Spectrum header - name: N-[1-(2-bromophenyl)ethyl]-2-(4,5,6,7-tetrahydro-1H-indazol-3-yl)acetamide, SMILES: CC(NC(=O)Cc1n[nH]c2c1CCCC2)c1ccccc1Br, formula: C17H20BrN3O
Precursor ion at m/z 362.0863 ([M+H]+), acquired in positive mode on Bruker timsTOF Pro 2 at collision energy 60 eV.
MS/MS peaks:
[135.0923,100];[104.0628,51];[103.0549,21];[107.0612,15];[163.0874,10];[77.0394,9];[182.9813,8];[78.0473,7];[108.0813,3];[91.0553,2]
